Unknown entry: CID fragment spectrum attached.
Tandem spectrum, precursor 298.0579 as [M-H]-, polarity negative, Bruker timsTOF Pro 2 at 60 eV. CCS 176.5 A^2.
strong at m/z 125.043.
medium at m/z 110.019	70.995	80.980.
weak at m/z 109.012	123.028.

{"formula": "C13H17NO3S2", "smiles": "CCc1sc(C(=O)NC2(C(=O)O)CCSC2)cc1C"}
